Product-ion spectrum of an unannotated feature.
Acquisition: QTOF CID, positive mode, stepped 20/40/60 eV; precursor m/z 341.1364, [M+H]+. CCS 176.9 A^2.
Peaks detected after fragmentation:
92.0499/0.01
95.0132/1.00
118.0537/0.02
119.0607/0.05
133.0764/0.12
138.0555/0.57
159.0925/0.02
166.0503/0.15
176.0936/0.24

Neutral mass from [M+H]+: 341.1364 - 1.0073 = 340.1291 Da.
Candidates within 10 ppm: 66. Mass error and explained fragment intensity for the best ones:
C13H17FN6O4 -1.2 ppm, 100%
C16H16N6O3 +2.2 ppm, 100%
C14H21N4O4P -2.7 ppm, 100%
C15H21ClN4O3 -3.2 ppm, 100%
C16H24N2O2S2 +3.5 ppm, 100%
Equal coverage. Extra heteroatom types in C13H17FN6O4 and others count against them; C16H16N6O3 stands (+2.2 ppm, RDBE 12).
Diagnostic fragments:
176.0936 C8H10N5+, loss of C8H7NO3
166.0503 C8H8NO3+, loss of C8H9N5
138.0555 C7H8NO2+, loss of C9H9N5O
133.0764 C8H9N2+, loss of C8H8N4O3
95.0132 C5H3O2+, loss of C11H14N6O
Fragments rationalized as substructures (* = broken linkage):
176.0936 *Nc1cccc(-c2nnnn2C)c1
166.0503 *C(=O)C(C)NC(=O)c1ccco1
138.0555 *C(C)NC(=O)c1ccco1
95.0132 *C(=O)c1ccco1
Final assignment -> 2-[(furan-2-yl)formamido]-N-[3-(1-methyl-1H-1,2,3,4-tetrazol-5-yl)phenyl]propanamide, C16H16N6O3, CC(NC(=O)c1ccco1)C(=O)Nc1cccc(-c2nnnn2C)c1
